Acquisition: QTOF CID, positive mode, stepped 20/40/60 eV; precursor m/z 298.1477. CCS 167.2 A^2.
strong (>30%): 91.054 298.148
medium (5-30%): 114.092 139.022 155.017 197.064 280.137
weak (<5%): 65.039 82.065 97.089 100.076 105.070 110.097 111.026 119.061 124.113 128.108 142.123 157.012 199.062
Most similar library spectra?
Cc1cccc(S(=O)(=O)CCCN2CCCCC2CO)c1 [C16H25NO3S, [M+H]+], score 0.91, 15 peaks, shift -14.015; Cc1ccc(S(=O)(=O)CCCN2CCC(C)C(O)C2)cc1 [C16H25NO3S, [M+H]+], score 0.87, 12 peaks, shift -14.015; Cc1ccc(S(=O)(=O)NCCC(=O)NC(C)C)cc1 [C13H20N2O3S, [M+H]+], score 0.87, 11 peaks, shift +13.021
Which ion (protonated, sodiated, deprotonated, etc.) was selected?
[M+H]+
Which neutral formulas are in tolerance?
C15H23NO3S (+1.9 ppm), C11H22F2N3O2P (-4.5 ppm), C9H24N5O2PS (+5.4 ppm), C15H20FNO4 (+9.4 ppm), C12H27NO3S2 (-9.5 ppm); 20 CHNOPSFCl formulas within 10 ppm
Formula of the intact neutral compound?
C15H23NO3S
Can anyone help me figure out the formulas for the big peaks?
280.137 C15H22NO2S+; 197.064 C10H13O2S+; 155.017 C7H7O2S+; 139.022 C7H7OS+; 114.092 C6H12NO+; 110.097 C7H12N+; 91.054 C7H7+; 82.065 C5H8N+
Propose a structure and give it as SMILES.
N1(CCCS(=O)(=O)c2ccc(C)cc2)CC(O)CC1C
